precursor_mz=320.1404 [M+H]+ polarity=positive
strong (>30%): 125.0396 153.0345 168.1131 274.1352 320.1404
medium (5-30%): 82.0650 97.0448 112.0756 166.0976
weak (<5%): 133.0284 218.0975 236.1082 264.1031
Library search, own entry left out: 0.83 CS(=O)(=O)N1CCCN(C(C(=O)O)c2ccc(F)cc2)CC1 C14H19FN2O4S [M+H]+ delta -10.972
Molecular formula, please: C16H18FN3O3
Precursor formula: C16H19FN3O3+
Annotated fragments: 274.1352 C15H17FN3O+; 168.1131 C8H14N3O+; 166.0976 C8H12N3O+; 153.0345 C8H6FO2+; 125.0396 C7H6FO+; 112.0756 C6H10NO+; 97.0448 C6H6F+; 82.0650 C5H8N+
Functional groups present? carboxylic acid; tertiary amine; benzene ring; piperidine; aryl fluoride
Any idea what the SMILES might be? Cc1noc(C2CCN(C(C(=O)O)c3ccccc3F)CC2)n1
Instrument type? Orbitrap ID-X
Energy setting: NCE 30%
